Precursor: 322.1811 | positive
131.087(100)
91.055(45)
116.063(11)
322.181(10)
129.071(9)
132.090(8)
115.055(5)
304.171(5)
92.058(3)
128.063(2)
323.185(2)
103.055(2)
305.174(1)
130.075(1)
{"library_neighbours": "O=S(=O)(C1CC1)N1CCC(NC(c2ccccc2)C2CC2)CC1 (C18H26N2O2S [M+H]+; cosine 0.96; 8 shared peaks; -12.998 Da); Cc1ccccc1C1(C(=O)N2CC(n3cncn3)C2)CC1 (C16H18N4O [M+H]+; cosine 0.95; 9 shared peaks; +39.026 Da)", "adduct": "[M+H]+", "candidate_formulas": "C8H22F3N7O3 (+0.6 ppm), C21H23NO2 (+2.9 ppm), C16H24ClN5 (+5.6 ppm), C15H28ClNO4 (+9.8 ppm); 23 CHNOPSFCl formulas within 10 ppm", "formula": "C21H23NO2", "fragments": "131.087 C10H11+, 116.063 C9H8+, 91.055 C7H7+", "smiles": "O=C(NC1CC(c2ccccc2)C1)C1(O)CCc2ccccc2C1", "instrument": "Bruker timsTOF Pro 2", "collision_energy": "20/40/60 eV combined", "ccs": "181.1"}
